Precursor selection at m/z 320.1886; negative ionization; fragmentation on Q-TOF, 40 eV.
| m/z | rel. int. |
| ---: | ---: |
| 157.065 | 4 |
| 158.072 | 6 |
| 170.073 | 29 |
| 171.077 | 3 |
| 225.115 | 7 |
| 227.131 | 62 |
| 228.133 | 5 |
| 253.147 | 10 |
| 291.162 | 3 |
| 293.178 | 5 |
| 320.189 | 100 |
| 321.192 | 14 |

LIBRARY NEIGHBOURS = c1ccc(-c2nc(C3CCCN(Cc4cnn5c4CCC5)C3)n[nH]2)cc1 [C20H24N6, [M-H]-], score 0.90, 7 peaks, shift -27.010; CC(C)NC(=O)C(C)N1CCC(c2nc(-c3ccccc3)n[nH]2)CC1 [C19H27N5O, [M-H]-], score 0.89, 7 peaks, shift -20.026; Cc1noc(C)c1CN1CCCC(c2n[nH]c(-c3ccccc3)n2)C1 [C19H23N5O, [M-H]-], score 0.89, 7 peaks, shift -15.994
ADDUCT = [M-H]-
FORMULA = C19H23N5
SMILES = c1cccc(-c2nc(C3CCCN(C4CCC(C#N)C4)C3)n[nH]2)c1
